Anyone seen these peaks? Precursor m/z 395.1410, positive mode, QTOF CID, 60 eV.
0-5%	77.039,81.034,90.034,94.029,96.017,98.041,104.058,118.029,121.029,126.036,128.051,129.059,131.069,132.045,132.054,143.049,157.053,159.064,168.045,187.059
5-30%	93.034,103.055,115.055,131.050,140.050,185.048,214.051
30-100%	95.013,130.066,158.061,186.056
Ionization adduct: [M+H]+
Formula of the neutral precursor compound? C22H19FN2O4
Functional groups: amide; benzene ring; furan; aryl fluoride
Best-matching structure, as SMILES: O=C(Nc1cc(F)ccc1OCC1CC1)c1cccc(NC(=O)c2ccco2)c1
